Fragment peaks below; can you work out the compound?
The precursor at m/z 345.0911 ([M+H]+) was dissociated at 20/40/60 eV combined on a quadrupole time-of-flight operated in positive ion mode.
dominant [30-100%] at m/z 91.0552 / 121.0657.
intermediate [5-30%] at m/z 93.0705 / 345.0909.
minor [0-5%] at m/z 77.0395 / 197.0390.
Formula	C17H16N2O4S
Smiles	COc1ccccc1Cc1nc(-c2ccc(S(C)(=O)=O)cc2)no1
Name	3-(4-methanesulfonylphenyl)-5-[(2-methoxyphenyl)methyl]-1,2,4-oxadiazole
